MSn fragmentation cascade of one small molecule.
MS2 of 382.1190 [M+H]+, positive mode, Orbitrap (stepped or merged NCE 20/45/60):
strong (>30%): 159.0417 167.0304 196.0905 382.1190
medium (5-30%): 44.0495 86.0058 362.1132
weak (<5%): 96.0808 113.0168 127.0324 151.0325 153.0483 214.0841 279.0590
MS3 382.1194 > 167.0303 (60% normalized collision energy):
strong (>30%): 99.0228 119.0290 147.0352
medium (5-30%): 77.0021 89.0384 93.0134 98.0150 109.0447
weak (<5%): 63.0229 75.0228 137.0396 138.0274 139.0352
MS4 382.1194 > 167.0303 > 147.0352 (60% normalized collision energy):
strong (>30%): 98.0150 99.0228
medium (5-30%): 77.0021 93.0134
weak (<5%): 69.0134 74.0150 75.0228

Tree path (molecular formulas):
C18H19F3N3OS+ -(C9H14FN3S)-> C9H5F2O+
Formula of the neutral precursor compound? C18H18F3N3OS. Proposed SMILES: O=C(Cc1ccc(C(F)(F)F)cc1)N1CC2CN(c3nccs3)CC2C1.
